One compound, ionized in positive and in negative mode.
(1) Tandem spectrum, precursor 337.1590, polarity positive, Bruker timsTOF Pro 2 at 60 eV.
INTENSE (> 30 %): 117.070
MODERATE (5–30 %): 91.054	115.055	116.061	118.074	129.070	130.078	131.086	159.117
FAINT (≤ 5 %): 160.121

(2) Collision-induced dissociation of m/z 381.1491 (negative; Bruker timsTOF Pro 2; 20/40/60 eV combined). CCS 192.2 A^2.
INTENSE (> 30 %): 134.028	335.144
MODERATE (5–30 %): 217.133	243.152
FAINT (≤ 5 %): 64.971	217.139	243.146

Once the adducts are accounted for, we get 336.1517 from 337.1590 as [M+H]+; 336.1509 from 381.1491 as [M+HCOO]-.
Deduce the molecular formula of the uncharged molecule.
C17H24N2O3S
Assign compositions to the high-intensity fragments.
from the [M+HCOO]- precursor, 335.144 C17H23N2O3S-, 217.133 C13H17N2O-, 134.028 C4H8NO2S-
Assigned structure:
CC(NC(=O)N1CCS(=O)(=O)CC1)c1ccc2c(c1)CCCC2
